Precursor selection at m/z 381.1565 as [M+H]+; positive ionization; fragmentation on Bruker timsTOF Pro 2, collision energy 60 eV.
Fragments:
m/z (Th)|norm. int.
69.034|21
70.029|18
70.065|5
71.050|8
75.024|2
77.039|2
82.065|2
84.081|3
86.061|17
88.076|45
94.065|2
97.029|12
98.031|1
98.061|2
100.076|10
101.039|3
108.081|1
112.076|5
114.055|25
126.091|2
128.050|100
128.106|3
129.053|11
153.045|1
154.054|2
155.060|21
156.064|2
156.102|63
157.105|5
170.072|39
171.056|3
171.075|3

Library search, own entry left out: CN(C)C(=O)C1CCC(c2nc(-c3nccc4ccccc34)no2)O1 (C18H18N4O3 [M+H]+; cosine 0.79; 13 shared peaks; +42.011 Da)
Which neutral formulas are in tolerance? C19H28Cl2F2O (+1.8 ppm), C20H20N4O4 (+2.0 ppm), C10H27ClFN6O4P (-3.1 ppm), C9H21F4N8O2P (+8.2 ppm), C18H27F3OS2 (+9.7 ppm); 109 CHNOPSFCl formulas within 10 ppm
Top-ranked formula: C20H20N4O4
Identify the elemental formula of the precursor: C20H21N4O4+
Assigned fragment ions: 170.072 C10H8N3+, 156.102 C8H14NO2+, 128.050 C9H6N+, 114.055 C5H8NO2+, 88.076 C4H10NO+
Functional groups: amide, benzene ring, pyridine, morpholine
Suggested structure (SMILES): O=C(C1CCC(c2nc(-c3nccc4ccccc34)no2)O1)N1CCOCC1
